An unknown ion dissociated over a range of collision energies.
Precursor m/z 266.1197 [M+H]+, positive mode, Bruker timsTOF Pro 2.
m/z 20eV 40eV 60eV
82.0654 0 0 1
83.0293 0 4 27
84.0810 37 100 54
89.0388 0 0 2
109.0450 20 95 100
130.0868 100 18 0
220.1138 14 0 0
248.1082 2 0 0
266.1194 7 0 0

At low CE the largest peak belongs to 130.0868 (C6H12NO2+); by high CE, 109.0450 (C7H6F+) is largest.
Q: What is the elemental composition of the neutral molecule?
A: C14H16FNO3
Q: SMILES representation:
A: O=C(O)C1CCCCN1C(=O)Cc1ccc(F)cc1
